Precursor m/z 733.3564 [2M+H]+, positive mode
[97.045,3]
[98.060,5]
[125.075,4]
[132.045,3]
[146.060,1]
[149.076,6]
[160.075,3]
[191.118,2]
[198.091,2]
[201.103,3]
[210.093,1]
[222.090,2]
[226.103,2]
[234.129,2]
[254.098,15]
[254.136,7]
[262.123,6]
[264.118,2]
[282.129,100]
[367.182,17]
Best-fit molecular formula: C22H23FN2O2. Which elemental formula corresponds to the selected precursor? C44H47F2N4O4+. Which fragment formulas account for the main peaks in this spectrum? 282.129 C18H17FNO+, 262.123 C18H16NO+, 160.075 C10H10NO+, 149.076 C10H10F+, 132.045 C8H6NO+, 98.060 C5H8NO+. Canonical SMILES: c1ccc(F)cc1C1(C(=O)Nc2cccc(CN3CCCC3=O)c2)CCC1. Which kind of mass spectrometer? Bruker timsTOF Pro 2. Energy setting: 60 eV. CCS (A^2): 255.6.
